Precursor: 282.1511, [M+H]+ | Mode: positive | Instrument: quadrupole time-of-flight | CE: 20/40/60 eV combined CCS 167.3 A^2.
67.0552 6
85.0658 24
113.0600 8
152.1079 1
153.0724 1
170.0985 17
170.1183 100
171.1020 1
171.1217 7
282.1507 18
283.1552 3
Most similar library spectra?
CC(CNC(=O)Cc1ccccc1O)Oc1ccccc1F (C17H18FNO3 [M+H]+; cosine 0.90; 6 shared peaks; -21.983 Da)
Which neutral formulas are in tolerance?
C15H20FNO3 (+3.9 ppm), C13H22F3NS (+4.7 ppm), C11H19N7S (+5.5 ppm), C8H23N7S2 (-6.4 ppm), C8H17F2N7O2 (+9.4 ppm); 16 CHNOPSFCl formulas within 10 ppm
Identify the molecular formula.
C15H20FNO3
Label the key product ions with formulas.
170.1183 C9H16NO2+; 170.0985 C9H13FNO+; 85.0658 C5H9O+
Give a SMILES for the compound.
CC(CNC(=O)C1CCOCC1)Oc1ccc(F)cc1
